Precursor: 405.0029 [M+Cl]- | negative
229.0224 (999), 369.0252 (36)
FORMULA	C16H10ClF3N2O3
FRAGMENTS	369.0252 C16H9ClF3N2O3-
CLASS	Benzenoids > Benzene and substituted derivatives > Trifluoromethylbenzenes
SMILES	O=c1oc(-c2ccc(C(F)(F)F)cc2)nn1Cc1cc(Cl)ccc1O
INSTRUMENT	Orbitrap ID-X
COLLISION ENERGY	15% (normalized)
